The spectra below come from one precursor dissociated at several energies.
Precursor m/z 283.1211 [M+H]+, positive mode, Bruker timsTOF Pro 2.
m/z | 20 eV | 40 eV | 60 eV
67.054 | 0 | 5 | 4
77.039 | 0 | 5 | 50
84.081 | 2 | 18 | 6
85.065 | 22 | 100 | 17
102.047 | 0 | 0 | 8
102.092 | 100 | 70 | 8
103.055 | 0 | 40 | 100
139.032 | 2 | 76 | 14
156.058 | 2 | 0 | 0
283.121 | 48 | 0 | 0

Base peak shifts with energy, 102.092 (C5H12NO+) first, then 103.055 (C8H7+) at the top of the ramp.
fragments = 139.032 C8H8Cl+, 103.055 C8H7+, 102.092 C5H12NO+, 85.065 C5H9O+, 84.081 C5H10N+, 77.039 C6H5+
formula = C14H19ClN2O2
smiles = O=C(NCCc1cccc(Cl)c1)NC1CCCOC1
